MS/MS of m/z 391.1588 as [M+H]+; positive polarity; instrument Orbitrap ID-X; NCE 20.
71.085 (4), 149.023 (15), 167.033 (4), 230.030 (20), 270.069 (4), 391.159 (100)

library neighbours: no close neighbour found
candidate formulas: C22H22N4OS (+0.2 ppm), C13H31ClN4O3S2 (-2.8 ppm), C17H17F3N8 (-3.3 ppm), C17H22F4N4S (+3.6 ppm); 62 CHNOPSFCl formulas within 5 ppm
formula: C22H22N4OS
fragments: 270.069 C14H12N3OS+
smiles: CCCc1[nH]n(-c2nc3ccccc3s2)c(=O)c1C=NCCc1ccccc1
name: 2-(1,3-benzothiazol-2-yl)-4-{[(2-phenylethyl)imino]methyl}-5-propyl-1,2-dihydro-3H-pyrazol-3-one
